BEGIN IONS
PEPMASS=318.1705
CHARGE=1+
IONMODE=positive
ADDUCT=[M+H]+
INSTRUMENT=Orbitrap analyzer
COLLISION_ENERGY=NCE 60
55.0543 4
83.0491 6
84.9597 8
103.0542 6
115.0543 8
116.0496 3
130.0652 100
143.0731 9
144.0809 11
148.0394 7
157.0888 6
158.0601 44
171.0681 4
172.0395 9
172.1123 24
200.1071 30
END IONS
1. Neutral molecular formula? C18H23NO4
2. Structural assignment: CCCN1C(=O)C(O)(C2COC(C)(C)CC2=O)c2ccccc21
